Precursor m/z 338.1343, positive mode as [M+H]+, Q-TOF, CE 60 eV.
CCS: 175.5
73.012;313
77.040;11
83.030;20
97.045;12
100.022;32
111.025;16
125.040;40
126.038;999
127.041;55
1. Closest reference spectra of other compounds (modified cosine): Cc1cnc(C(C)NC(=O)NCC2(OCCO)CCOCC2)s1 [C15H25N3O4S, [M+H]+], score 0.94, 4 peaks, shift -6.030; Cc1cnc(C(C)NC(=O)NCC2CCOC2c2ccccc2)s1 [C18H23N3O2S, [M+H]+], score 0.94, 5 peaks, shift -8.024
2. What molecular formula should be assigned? C16H20FN3O2S
3. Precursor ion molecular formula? C16H21FN3O2S+
4. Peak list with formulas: 125.040 C7H6FO+; 100.022 C4H6NS+
5. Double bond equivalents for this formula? 8
6. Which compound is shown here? 1-[1-(2-fluorophenoxy)propan-2-yl]-3-[1-(5-methyl-1,3-thiazol-2-yl)ethyl]urea
7. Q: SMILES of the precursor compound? Cc1cnc(C(C)NC(=O)NC(C)COc2ccccc2F)s1
